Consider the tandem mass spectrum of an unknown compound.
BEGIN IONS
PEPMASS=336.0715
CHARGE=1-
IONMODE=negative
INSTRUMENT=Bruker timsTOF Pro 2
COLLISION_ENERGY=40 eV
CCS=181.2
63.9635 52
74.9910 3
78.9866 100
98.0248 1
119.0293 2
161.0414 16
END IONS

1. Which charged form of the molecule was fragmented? [M-H]-
2. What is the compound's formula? C16H16FNO4S
3. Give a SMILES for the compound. CC1(NC(=O)c2ccc(-c3ccc(F)cc3)o2)CCS(=O)(=O)C1
